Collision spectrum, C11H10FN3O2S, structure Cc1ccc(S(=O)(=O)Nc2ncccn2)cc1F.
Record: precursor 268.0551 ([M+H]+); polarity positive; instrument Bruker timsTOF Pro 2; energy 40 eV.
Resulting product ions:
109.0456; 1.00 | 202.0786; 0.21 | 83.0298; 0.12 | 95.0489; 0.06 | 137.0514; 0.04 | 187.0554; 0.03
CCS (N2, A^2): 155.7
